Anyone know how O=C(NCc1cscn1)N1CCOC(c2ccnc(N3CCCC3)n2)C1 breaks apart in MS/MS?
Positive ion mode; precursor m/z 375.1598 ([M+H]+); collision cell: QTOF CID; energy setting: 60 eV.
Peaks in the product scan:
large (>30%): [98.007	164.119]
medium (5-30%): [70.029	70.065	70.996	97.077	100.002	122.072	123.093	134.072	135.079	150.067	162.067	162.103	190.098	192.114]
Collision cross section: 178.7
